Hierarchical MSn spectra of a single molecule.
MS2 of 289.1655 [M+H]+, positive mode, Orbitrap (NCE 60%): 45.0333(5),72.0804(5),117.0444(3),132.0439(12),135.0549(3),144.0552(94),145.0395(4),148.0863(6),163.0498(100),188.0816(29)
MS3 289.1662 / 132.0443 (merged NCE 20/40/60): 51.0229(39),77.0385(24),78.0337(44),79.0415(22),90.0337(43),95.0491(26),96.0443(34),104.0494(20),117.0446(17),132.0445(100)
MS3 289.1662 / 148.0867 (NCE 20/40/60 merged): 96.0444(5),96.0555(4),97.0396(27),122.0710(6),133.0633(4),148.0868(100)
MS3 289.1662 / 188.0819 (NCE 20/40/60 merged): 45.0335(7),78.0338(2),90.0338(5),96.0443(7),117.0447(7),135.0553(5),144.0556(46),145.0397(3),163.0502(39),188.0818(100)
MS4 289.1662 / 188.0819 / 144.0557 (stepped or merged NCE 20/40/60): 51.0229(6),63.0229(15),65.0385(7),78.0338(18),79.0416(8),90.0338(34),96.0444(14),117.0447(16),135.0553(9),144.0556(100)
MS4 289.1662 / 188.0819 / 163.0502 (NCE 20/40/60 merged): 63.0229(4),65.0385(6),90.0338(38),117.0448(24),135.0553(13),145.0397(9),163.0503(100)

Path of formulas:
C15H21N4O2+, minus C7H11NO2 gives C8H10N3+
C15H21N4O2+, minus C5H11NO gives C10H10N3O+, minus C2H4O gives C8H6N3+
Top-ranked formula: C15H20N4O2
SMILES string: CC1COCCN1CCNC(=O)c1cn2ccccc2n1
